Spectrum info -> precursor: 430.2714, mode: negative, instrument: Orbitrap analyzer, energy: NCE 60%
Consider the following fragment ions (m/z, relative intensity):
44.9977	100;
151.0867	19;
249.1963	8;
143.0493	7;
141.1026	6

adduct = [M+HCOO]-
neutral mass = 385.2729
candidate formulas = C15H37ClFN7O (0.0 ppm), C23H35N3O2 (+0.7 ppm), C13H33F2N9O2 (+1.7 ppm), C20H36FN3O3 (-2.3 ppm), C13H36FN9OS (-4.0 ppm); 14 CHNOPSFCl formulas within 5 ppm
formula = C23H35N3O2
fragments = 249.1963 C15H25N2O-
rdbe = 8
smiles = Cc1c(C)[nH]c(C(=O)N2CCC(CC(=O)NCCC3=CCCCC3)CC2)c1C
name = N-[2-(CYCLOHEX-1-EN-1-YL)ETHYL]-2-[1-(3,4,5-TRIMETHYL-1H-PYRROLE-2-CARBONYL)PIPERIDIN-4-YL]ACETAMIDE
